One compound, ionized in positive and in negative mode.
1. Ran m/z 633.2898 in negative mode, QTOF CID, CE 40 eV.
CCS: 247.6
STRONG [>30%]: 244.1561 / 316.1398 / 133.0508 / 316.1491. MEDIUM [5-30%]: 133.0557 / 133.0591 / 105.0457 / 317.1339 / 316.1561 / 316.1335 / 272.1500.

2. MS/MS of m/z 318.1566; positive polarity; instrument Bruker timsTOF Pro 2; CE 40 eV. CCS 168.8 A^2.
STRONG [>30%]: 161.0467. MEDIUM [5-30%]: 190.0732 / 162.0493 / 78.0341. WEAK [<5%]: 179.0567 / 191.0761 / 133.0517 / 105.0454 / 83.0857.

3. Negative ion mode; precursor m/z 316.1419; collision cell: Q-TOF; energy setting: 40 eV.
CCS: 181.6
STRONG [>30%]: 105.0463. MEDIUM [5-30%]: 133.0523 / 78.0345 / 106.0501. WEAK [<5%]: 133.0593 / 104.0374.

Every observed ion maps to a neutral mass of 317.1485 from 633.2898 as [2M-H]-; 317.1493 from 318.1566 as [M+H]+; 317.1492 from 316.1419 as [M-H]-.
1. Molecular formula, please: C15H19N5O3
2. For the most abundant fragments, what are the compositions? from the [M+H]+ precursor, 190.0732 C8H8N5O+; 161.0467 C7H5N4O+; 78.0341 C5H4N+
3. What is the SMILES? Cn1nnc2c(C(=O)N(CC(=O)O)C3CCCCC3)ccnc21
